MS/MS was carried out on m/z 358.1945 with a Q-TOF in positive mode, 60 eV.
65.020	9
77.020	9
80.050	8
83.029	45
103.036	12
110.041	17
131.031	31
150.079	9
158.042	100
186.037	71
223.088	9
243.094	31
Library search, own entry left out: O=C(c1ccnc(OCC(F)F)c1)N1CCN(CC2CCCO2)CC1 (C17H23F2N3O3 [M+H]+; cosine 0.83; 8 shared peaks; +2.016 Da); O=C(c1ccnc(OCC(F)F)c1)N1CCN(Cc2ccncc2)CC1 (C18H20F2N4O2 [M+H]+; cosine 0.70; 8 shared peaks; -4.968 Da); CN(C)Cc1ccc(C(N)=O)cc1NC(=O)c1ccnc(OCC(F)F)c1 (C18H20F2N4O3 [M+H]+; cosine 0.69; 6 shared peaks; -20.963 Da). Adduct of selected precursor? [M+H]+. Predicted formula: C17H25F2N3O3. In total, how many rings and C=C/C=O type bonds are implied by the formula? 6. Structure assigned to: 2-(2,2-difluoroethoxy)-N-{2-[(2R,6S)-2,6-dimethylmorpholin-4-yl]ethyl}-N-methylpyridine-4-carboxamide. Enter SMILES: CC1CN(CCN(C)C(=O)c2ccnc(OCC(F)F)c2)CC(C)O1.
